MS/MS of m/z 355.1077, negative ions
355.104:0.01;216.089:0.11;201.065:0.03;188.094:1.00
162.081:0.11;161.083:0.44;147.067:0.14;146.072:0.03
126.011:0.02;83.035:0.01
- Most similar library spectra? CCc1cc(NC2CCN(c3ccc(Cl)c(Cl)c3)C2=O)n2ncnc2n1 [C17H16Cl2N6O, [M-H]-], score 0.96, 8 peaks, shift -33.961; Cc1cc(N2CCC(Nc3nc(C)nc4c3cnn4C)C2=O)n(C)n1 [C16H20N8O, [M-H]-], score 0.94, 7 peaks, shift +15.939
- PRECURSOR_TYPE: [M-H]-
- Formula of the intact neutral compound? C17H17ClN6O
- what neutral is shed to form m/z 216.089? C7H6ClN
- Give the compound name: 1-(3-chlorophenyl)-3-({5-ethyl-[1,2,4]triazolo[1,5-a]pyrimidin-7-yl}amino)pyrrolidin-2-one
- Structure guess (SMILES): O=C1C(Nc2cc(CC)nc3ncnn23)CCN1c1cccc(Cl)c1
- Instrument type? Bruker timsTOF Pro 2
- CE: 40 eV
- CCS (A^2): 191.4
